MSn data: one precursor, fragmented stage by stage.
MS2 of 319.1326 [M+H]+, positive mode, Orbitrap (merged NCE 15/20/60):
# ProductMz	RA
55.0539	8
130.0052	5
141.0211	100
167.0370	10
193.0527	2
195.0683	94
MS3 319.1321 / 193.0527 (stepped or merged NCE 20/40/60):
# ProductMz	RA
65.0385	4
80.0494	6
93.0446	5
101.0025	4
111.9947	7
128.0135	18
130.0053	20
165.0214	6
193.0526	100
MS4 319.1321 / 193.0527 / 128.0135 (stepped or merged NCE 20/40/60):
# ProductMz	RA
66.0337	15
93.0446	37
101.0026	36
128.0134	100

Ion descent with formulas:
C16H20ClN4O+, minus C6H10N2O gives C10H10ClN2+, minus C5H5 gives C5H5ClN2+
Predicted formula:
C16H19ClN4O
Q: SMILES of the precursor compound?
CCc1cnc(OC2CCN(c3ncccc3Cl)CC2)nc1
